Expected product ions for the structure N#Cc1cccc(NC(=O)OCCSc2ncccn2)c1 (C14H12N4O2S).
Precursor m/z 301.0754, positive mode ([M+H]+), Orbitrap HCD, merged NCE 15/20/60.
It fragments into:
peak_list <- data.frame(productMz = c(139.0321, 80.0491, 98.0055, 81.0569, 189.0657, 113.0164, 71.9899, 301.0749, 97.0392, 112.0212),
  RelativeIntensity = c(100.0, 25.9, 8.8, 4.6, 3.9, 3.6, 3.0, 2.8, 2.8, 2.1),
  assignment = c("C6H7N2S+", NA, NA, NA, "C10H9N2O2+", "C4H5N2S+", "C2H2NS+", "C14H13N4O2S+", NA, NA))
